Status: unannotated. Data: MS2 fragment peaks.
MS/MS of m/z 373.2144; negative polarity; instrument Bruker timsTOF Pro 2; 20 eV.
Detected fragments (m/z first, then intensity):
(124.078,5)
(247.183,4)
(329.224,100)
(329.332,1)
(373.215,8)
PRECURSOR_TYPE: [M-H]-. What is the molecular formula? C21H30N2O4. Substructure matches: carboxylic acid; amide; piperazine. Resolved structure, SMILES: O=C(N1CCN(C(=O)C2(C(=O)O)CCC2)CC1)C12CC3CC(CC(C3)C1)C2. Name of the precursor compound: 1-[4-(adamantane-1-carbonyl)piperazine-1-carbonyl]cyclobutane-1-carboxylic acid.
